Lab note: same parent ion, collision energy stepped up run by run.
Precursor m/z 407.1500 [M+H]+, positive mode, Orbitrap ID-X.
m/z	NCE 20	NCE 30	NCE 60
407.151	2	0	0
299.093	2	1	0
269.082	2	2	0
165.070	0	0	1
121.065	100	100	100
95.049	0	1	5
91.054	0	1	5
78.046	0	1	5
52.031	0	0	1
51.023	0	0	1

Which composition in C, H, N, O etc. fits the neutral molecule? C24H22O6. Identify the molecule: Palomid 529. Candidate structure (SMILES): c1cc(COc2cc3oc(=O)c4cc(C(C)O)ccc4c3cc2OC)ccc1OC.
